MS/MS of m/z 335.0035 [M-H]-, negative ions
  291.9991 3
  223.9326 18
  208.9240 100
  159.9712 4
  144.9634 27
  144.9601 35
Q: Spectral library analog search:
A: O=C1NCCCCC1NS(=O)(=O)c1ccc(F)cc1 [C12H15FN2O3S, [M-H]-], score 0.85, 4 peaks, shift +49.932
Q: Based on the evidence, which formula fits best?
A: C12H14Cl2N2O3S
Q: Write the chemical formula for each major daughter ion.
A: 291.9991 C11H12Cl2NO2S-, 223.9326 C6H4Cl2NO2S-, 208.9240 C6H3Cl2O2S-, 144.9601 C6H3Cl2-
Q: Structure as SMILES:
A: CC1CN(S(=O)(=O)c2ccc(Cl)c(Cl)c2)CC1C(N)=O
Q: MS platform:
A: Bruker timsTOF Pro 2
Q: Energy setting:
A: 40 eV
Q: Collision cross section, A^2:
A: 169.4
